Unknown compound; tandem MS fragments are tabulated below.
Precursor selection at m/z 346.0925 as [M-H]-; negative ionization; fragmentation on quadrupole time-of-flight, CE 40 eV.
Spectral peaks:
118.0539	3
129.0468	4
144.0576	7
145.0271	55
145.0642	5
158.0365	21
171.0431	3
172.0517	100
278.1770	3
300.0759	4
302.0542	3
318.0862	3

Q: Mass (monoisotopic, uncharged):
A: 347.0994
Q: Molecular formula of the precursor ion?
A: C16H11F3N5O-
Q: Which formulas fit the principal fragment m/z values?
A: 145.0271 C7H4F3-
Q: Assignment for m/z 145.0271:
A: C7H4F3-
Q: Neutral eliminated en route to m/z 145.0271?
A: C9H7N5O
Q: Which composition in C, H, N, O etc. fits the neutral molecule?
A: C16H12F3N5O
Q: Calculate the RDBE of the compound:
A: 12
Q: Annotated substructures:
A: amide; benzene ring; trifluoromethyl
Q: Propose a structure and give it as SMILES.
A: Cc1ccc(-n2cnnn2)cc1NC(=O)c1ccc(C(F)(F)F)cc1
